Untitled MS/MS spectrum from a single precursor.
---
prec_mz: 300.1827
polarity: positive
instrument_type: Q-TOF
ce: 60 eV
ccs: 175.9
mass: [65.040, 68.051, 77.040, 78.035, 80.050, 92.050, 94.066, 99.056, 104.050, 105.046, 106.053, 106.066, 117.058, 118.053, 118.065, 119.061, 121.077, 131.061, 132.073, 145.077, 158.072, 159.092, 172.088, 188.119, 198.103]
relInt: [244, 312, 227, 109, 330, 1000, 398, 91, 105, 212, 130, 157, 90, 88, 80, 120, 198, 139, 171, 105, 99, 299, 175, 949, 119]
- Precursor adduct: [M+H]+
- Determine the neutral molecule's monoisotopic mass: 299.1746
- Can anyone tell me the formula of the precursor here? C16H22N5O+
- Top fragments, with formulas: 188.119 C11H14N3+, 159.092 C10H11N2+, 105.046 C6H5N2+, 94.066 C6H8N+, 92.050 C6H6N+, 80.050 C5H6N+, 68.051 C4H6N+, 65.040 C5H5+
- Which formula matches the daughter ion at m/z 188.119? C11H14N3+
- Going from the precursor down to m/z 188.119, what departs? C5H8N2O
- Elemental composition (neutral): C16H21N5O
- Total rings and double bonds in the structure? 9
- Anyone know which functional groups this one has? aniline nitrogen; urea; pyrimidine
- Which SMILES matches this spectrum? O=C1NCCN1C1CN(c2cc(C3CC3)nc(C3CC3)n2)C1
